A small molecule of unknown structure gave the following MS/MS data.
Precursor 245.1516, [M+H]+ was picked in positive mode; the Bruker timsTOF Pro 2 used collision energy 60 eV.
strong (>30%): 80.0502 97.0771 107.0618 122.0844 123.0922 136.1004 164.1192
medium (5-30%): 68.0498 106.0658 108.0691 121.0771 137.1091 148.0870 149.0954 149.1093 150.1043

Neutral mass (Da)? 244.1436. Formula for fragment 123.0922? C7H11N2+. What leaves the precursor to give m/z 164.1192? C3H3N3. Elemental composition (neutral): C12H16N6. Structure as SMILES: CCc1cc(N2CCn3cnnc3C2)nc(C)n1.
